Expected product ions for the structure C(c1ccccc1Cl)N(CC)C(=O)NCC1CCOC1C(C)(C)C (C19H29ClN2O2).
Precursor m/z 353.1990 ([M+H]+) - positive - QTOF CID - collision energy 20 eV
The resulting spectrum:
peak_mz: [125.0156, 353.1993, 196.0525, 225.0792, 170.0734, 213.0791, 140.1437]
int: [1.00, 0.45, 0.44, 0.19, 0.15, 0.08, 0.02]
